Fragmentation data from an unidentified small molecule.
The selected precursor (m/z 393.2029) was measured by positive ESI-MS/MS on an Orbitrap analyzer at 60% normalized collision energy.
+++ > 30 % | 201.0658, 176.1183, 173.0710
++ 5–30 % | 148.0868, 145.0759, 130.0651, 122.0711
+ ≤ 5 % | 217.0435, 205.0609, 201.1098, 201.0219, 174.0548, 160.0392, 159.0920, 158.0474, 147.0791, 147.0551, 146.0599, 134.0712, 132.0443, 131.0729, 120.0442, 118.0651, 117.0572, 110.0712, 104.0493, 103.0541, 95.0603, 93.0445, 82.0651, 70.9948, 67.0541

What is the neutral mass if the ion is [M+H]+? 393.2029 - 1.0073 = 392.1956 Da.
Of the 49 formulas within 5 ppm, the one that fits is C21H24N6O2 (-1.1 ppm, RDBE 13).
Main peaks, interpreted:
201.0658 C11H9N2O2+, loss of C10H16N4
176.1183 C10H14N3+, loss of C11H11N3O2
173.0710 C10H9N2O+, loss of C11H16N4O
148.0868 C8H10N3+, loss of C13H15N3O2
122.0711 C6H8N3+, loss of C15H17N3O2
Fragment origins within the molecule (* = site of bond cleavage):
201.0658 *C(=O)c1ccc(-n2c(C)c[nH]c2=O)cc1
176.1183 *C1CCCN(c2ccc(C)nn2)C1
173.0710 *c1ccc(-n2c(C)c[nH]c2=O)cc1
Compound: 4-(5-methyl-2-oxo-2,3-dihydro-1H-imidazol-1-yl)-N-[1-(6-methylpyridazin-3-yl)piperidin-3-yl]benzamide. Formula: C21H24N6O2. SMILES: Cc1ccc(N2CCCC(NC(=O)c3ccc(-n4c(C)c[nH]c4=O)cc3)C2)nn1.
